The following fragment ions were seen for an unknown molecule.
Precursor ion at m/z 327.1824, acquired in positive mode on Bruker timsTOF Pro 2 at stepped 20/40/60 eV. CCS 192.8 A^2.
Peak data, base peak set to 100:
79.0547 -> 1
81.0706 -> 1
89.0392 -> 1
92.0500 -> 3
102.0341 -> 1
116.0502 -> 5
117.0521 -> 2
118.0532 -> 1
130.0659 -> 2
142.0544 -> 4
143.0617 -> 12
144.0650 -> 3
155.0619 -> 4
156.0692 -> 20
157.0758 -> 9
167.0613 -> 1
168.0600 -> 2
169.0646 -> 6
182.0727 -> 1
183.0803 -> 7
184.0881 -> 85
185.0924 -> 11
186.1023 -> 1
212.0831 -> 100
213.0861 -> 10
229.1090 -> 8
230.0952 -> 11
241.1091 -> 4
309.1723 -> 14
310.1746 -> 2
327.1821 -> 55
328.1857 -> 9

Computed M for [M+H]+: 327.1824 - 1.0073 = 326.1751
Only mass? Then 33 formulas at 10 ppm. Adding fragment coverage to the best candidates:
C16H27N2O3P -2.5 ppm, 73%
C18H22N4O2 +2.6 ppm, 90%
C10H26N6O4S +4.6 ppm, 81%
C11H19FN10O +7.3 ppm, 67%
C18H22N4O2 explains the most fragment signal, so it is taken as the formula (+2.6 ppm, 10 rings plus double bonds).
Peak-by-peak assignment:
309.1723 C18H21N4O+, loss of water (H2O)
229.1090 C12H13N4O+, loss of C6H10O
212.0831 C12H10N3O+, loss of C6H13NO
184.0881 C11H10N3+, loss of C7H13NO2
183.0803 C13H11O+, loss of C5H12N4O
156.0692 C10H8N2+, loss of C8H15N2O2
155.0619 C10H7N2+, loss of C8H16N2O2
143.0617 C9H7N2+, loss of C9H16N2O2
116.0502 C8H6N+, loss of C10H17N3O2
Each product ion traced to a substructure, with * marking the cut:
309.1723 *C(CNC(=O)c1cccc(Nc2ccc(C)nn2)c1)C1CCC1
229.1090 *NC(=O)c1cccc(Nc2ccc(C)nn2)c1
212.0831 *C(=O)c1cccc(Nc2ccc(C)nn2)c1
184.0881 *c1cccc(Nc2ccc(C)nn2)c1
Conclusion: N-(2-cyclobutyl-2-hydroxyethyl)-3-[(6-methylpyridazin-3-yl)amino]benzamide, C18H22N4O2, Cc1ccc(Nc2cccc(C(=O)NCC(O)C3CCC3)c2)nn1.
Mirror-image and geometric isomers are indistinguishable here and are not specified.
